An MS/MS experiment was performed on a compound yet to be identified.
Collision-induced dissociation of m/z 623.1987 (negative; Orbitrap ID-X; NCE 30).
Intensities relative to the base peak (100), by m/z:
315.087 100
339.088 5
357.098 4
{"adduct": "[M-H]-", "formula": "C29H36O15", "groups": "ketone; phenol; alcohol; methoxy; glycoside; benzene ring", "smiles": "COc1ccc(C2CC(=O)c3c(O)cc(OC4OC(COC5OC(C)C(O)C(O)C5O)C(O)C(O)C4O)cc3O2)cc1OC", "name": "Methyl hesperidin"}
